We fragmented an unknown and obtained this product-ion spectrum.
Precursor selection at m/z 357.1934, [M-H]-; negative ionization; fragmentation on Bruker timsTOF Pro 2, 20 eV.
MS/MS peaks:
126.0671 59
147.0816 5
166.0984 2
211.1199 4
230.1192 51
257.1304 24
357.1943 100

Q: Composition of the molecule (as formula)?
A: C19H26N4O3
Q: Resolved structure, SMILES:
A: CN(C)Cc1nc(C(C)(C)NC(=O)C2CCCc3c(O)cccc32)no1
